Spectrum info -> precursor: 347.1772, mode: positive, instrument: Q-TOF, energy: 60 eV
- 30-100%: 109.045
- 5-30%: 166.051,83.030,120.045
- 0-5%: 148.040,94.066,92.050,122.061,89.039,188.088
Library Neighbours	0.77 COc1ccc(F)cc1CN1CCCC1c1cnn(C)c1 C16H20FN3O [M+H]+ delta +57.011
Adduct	[M+H]+
Formula	C19H23FN2O3
Rdbe	9
Smiles	Cc1[nH]c(C(=O)N(C)Cc2ccccc2F)c(C)c1C(=O)OC(C)C
